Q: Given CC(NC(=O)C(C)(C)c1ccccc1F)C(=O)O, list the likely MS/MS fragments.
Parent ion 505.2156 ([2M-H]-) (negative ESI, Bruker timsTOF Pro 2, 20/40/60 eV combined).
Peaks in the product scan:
strong (>30%): 252.104 [C13H15FNO3-]
medium (5-30%): 160.076 [C10H10NO-] 160.081 160.088
